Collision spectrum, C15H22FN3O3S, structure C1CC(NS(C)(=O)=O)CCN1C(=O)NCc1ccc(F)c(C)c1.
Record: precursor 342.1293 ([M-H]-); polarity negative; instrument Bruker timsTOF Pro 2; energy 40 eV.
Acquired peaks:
177.0707 100
162.0477 13
93.9974 7 CH4NO2S-
63.9640 2 O2S-
